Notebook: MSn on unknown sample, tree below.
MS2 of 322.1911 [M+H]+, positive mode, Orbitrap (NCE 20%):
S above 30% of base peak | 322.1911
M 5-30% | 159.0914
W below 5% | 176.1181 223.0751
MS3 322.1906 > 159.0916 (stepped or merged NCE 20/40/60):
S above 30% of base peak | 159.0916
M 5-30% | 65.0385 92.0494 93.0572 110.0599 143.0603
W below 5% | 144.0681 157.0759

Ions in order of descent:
C20H24N3O+ -(C10H13NO)-> C10H11N2+
{"formula": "C20H23N3O", "smiles": "Cc1cccn2cc(CCNC(=O)CCCc3ccccc3)nc12"}
